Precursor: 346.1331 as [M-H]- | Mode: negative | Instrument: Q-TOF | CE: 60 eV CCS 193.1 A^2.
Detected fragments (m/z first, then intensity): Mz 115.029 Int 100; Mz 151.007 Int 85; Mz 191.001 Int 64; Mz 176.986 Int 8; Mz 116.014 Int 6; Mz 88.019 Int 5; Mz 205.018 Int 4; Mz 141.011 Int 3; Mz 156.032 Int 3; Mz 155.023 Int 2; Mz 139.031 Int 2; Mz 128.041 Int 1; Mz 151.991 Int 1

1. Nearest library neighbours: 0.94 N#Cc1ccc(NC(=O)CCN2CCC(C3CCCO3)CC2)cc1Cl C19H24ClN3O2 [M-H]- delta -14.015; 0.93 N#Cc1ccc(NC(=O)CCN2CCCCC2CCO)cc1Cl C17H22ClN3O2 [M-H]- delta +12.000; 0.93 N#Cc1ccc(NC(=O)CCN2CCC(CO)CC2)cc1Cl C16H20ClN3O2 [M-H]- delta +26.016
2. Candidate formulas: C18H22ClN3O2 (+0.9 ppm), C17H27Cl2NO2 (-4.3 ppm), C14H17F4N5O (+9.9 ppm); 63 CHNOPSFCl formulas within 10 ppm
3. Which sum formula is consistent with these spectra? C18H22ClN3O2
4. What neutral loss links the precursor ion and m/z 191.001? C9H17NO
5. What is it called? N-(3-chloro-4-cyanophenyl)-3-(2-cyclopropyl-6-methylmorpholin-4-yl)propanamide
6. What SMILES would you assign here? CC1CN(CCC(=O)Nc2ccc(C#N)c(Cl)c2)CC(C2CC2)O1
